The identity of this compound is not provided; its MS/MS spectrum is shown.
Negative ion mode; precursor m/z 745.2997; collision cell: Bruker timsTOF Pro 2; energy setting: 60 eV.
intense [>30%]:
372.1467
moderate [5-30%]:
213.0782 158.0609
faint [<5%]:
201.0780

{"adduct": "[2M-H]-", "formula": "C21H19N5O2", "smiles": "Cc1nnc(-c2ccc(C(=O)N3CCC4(C3)C(=O)Nc3ccccc34)cc2)[nH]1", "name": "1'-[4-(5-methyl-4H-1,2,4-triazol-3-yl)benzoyl]-1,2-dihydrospiro[indole-3,3'-pyrrolidin]-2-one"}
